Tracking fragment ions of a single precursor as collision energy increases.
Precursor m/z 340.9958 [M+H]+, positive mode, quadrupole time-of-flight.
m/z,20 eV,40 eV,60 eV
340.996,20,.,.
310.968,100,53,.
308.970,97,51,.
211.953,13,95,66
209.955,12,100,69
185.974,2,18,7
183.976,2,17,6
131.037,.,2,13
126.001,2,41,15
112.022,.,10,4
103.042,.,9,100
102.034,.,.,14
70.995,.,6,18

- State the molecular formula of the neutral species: C13H13BrN2O2S
- Tentative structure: COCc1c(Br)cccc1NC(=O)c1scnc1C
